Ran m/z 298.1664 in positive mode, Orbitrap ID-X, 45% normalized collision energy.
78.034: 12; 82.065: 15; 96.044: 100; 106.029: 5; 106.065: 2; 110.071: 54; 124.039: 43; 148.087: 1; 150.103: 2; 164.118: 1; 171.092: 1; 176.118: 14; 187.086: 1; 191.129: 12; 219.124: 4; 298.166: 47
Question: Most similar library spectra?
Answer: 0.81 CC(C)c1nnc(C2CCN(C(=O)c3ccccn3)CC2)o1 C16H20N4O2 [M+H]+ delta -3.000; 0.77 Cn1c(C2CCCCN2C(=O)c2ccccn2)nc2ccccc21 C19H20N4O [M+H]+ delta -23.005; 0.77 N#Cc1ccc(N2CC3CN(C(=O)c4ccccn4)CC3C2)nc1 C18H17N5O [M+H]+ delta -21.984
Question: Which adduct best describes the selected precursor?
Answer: [M+H]+
Question: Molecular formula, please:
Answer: C16H19N5O
Question: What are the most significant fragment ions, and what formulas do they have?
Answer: 176.118 C10H14N3+; 110.071 C5H8N3+; 96.044 C5H6NO+; 82.065 C5H8N+; 78.034 C5H4N+
Question: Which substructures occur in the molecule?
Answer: amide; pyridine; piperidine
Question: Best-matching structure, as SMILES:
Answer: O=C(c1ccccn1)N1CCC(c2nnc3n2CCC3)CC1
